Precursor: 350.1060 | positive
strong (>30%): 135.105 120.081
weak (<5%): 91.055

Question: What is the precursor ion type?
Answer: [M+H]+
Question: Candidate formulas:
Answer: C17H19NO5S (+0.9 ppm), C15H21F2NO2S2 (+1.6 ppm), C13H21ClN3O4P (+8.3 ppm); 84 CHNOPSFCl formulas within 10 ppm
Question: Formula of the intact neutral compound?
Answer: C17H19NO5S
Question: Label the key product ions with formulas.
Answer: 135.105 C9H13N+, 120.081 C8H10N+
Question: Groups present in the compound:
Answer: carboxylic acid, aniline nitrogen, sulfonamide, benzene ring
Question: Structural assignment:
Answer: CCc1ccccc1N(C)S(=O)(=O)c1ccc(OCC(=O)O)cc1
Question: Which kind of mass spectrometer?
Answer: Bruker timsTOF Pro 2
Question: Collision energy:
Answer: 40 eV
Question: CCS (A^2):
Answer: 172.5
